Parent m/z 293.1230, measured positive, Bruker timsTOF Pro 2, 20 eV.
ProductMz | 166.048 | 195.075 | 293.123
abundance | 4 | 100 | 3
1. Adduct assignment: [M+H]+
2. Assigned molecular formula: C11H15F3N4O2
3. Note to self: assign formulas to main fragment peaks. 195.075 C7H10F3N2O+; 166.048 C6H7F3NO+
4. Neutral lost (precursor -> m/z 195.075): C4H6N2O
5. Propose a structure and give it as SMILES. CCc1nc(CN2CC(C(N)=O)C(C(F)(F)F)C2)no1
